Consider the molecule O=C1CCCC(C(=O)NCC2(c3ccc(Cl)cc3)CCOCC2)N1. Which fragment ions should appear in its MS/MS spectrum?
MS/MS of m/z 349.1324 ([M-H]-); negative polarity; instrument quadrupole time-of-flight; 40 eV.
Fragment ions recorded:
[96.0455,3%] = C5H6NO-
[129.0713,15%] = C10H9-
[159.0816,72%] = C11H11O-
[165.0466,4%]
[165.0506,3%]
[195.0581,100%] = C11H12ClO-
[313.1555,4%] = C18H21N2O3-
[349.1320,11%] = C18H22ClN2O3-
